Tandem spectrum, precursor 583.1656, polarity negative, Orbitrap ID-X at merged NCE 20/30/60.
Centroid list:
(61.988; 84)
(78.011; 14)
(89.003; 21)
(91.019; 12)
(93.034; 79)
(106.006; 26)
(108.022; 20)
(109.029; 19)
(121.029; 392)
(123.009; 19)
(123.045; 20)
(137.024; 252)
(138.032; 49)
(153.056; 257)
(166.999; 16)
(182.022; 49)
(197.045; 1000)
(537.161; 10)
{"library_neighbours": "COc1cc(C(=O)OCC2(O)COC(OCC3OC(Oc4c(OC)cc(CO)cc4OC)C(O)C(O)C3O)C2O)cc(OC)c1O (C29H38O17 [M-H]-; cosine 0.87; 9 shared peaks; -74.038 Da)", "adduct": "[M-H]-", "neutral_mass": "584.1741", "candidate_formulas": "C28H26F2N4O8 (+1.7 ppm), C26H32O15 (-2.1 ppm), C20H31Cl2F5N6O4 (+4.2 ppm), C18H30FN8O11P (-4.6 ppm), C26H34FN2O8PS (-4.9 ppm); 398 CHNOPSFCl formulas within 5 ppm", "formula": "C26H32O15", "rdbe": "11", "class": "Phenylpropanoids and polyketides > Tannins > Hydrolyzable tannins", "groups": "ester; phenol; alcohol; methoxy; glycoside; benzene ring", "smiles": "c1(C(=O)OCC2(O)COC(OC3C(Oc4ccc(O)cc4)OC(CO)C(O)C3O)C2O)cc(OC)c(O)c(OC)c1", "name": "Seguinoside F"}
